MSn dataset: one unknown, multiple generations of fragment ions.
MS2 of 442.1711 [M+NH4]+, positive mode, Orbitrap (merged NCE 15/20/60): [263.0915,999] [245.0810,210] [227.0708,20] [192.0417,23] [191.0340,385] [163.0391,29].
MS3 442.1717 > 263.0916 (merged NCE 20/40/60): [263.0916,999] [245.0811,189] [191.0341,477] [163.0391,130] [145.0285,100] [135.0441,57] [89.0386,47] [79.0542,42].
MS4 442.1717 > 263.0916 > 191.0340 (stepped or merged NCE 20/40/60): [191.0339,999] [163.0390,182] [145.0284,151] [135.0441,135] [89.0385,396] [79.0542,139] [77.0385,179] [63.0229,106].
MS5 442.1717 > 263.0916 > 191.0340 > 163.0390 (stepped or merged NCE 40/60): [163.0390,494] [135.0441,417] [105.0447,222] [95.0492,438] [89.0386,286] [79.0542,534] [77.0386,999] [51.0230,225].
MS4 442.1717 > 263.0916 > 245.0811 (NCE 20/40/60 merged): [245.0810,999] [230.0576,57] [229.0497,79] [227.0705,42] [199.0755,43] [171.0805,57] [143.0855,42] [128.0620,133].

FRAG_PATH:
C20H28NO10+ -(C6H13NO5)-> C14H15O5+ -(C4H8O)-> C10H7O4+ -(CO)-> C9H7O3+
C20H28NO10+ -(C6H13NO5)-> C14H15O5+ -(H2O)-> C14H13O4+
Q: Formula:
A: C20H24O10
Q: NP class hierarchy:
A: Shikimates and Phenylpropanoids / Coumarins
Q: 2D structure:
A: CC(C)(O)C1Cc2cc3ccc(=O)oc3c(OC3OC(CO)C(O)C(O)C3O)c2O1
Q: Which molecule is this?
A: Rutarin
Q: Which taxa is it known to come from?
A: Atalantia racemosa
